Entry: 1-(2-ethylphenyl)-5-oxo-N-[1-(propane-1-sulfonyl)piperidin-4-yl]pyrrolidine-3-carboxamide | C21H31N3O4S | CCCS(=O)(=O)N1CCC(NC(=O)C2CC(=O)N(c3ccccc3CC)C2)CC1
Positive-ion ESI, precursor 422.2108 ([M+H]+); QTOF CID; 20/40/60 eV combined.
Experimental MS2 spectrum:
84.081 5 C5H10N+
118.066 6 C8H8N+
119.073 38 C8H9N+
134.097 100 C9H12N+
136.043 3 C4H10NO2S+
170.097 2 C12H12N+
188.108 4 C12H14NO+
190.091 4 C8H16NO2S+
289.122 6
422.212 66 C21H32N3O4S+
